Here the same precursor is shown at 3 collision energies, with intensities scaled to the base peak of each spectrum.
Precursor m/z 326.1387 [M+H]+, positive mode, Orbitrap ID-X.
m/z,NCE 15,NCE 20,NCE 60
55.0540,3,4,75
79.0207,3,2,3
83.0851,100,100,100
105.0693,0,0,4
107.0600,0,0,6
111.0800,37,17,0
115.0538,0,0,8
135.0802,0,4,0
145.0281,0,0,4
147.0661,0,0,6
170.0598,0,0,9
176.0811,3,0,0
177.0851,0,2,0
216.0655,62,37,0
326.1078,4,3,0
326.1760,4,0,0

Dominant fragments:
216.0655 C12H10NO3+; 111.0800 C7H11O+; 83.0851 C6H11+; 55.0540 C4H7+
Formula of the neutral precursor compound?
C19H19NO4
Translate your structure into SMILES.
O=C(OCc1cc(-c2cc3ccccc3o2)on1)C1CCCCC1
